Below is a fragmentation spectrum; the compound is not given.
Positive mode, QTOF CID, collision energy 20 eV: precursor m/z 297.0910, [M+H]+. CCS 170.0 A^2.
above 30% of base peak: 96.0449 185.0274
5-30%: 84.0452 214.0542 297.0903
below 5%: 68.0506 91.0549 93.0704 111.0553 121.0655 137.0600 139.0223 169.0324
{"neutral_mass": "296.0831", "precursor_ion": "C13H17N2O4S+", "fragments": "185.0274 C8H9O3S+; 96.0449 C5H6NO+; 84.0452 C4H6NO+", "formula": "C13H16N2O4S", "rdbe": "7", "groups": "methoxy, sulfonamide, benzene ring", "smiles": "COc1ccc(C)cc1S(=O)(=O)NCc1ocnc1C"}
